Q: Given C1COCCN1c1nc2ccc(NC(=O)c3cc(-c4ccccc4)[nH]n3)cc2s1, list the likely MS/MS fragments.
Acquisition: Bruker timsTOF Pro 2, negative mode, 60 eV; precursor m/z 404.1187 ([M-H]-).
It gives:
m/z: 65.0142,102.0331,115.0549,116.0538,143.0611,163.0191,189.0142,189.0352,190.9924,200.0266,213.0378,258.0685
Relative: 11,9,10,3,100,3,4,6,5,3,4,9
assignment: C3HN2-,-,-,-,-,-,C9H5N2OS-,-,-,-,-,-
